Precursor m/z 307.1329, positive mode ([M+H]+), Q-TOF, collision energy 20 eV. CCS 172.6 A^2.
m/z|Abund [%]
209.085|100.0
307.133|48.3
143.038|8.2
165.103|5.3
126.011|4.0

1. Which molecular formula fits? C15H19ClN4O
2. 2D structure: Cn1cc(OC2CCCC2NCc2ccncc2Cl)cn1
